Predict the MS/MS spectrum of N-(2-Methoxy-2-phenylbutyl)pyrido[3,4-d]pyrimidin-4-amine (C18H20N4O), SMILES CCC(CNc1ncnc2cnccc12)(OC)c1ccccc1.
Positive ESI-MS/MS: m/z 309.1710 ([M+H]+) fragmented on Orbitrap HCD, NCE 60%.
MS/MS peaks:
[222.103,0.35]|[220.088,0.03]|[195.092,0.20]|[160.087,0.42]|[159.067,0.21] <C8H7N4+>|[158.072,0.03]|[147.067,0.99] <C7H7N4+>|[133.076,0.10]|[132.056,0.12] <C7H6N3+>|[131.086,0.47] <C10H11+>|[130.040,0.09] <C7H4N3+>|[129.070,0.17] <C10H9+>|[119.060,0.03]|[118.053,0.04]|[116.062,0.13] <C9H8+>|[115.054,0.03] <C9H7+>|[105.070,0.03] <C8H9+>|[103.054,0.03] <C8H7+>|[91.054,1.00] <C7H7+>|[56.050,0.03].
